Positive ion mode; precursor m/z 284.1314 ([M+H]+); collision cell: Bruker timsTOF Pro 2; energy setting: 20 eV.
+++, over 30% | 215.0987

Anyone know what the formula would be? C15H14FN5. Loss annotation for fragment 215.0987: C2H3N3. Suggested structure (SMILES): Fc1ccc(-n2nc(Cn3ccnn3)c3c2CCC3)cc1.
